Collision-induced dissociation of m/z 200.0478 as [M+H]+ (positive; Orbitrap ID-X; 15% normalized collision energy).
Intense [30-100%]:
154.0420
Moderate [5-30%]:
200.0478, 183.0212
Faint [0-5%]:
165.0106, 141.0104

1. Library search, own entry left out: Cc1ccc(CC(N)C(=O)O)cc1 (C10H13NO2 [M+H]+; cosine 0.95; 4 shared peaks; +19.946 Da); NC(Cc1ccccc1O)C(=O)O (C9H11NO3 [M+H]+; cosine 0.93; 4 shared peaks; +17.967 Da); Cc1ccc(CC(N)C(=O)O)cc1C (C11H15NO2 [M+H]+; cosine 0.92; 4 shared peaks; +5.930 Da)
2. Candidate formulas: C5H11FNO4P (-2.3 ppm), C9H10ClNO2 (+2.6 ppm), C6H11ClFNO3 (-3.1 ppm), C8H10NO3P (+3.5 ppm)
3. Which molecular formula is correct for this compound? C9H10ClNO2
4. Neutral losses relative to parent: H3N (ammonia) to 183.0212, CH2O2 (formic acid (or H2O + CO)) to 154.0420
5. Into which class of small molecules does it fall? Carboxylic acids and derivatives / Amino acids, peptides, and analogues
6. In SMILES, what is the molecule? NC(Cc1ccc(Cl)cc1)C(=O)O
7. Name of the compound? Fenclonine
